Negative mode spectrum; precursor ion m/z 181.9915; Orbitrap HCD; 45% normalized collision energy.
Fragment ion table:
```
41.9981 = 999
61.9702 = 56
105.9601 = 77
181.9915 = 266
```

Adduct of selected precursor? [M-H]-
What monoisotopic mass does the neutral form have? 182.9990
So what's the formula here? C7H5NO3S
Diagnostic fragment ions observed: 41.9981 = cyanate
SMILES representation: S1(=O)(=O)NC(=O)c2ccccc21
Can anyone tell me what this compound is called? saccharin
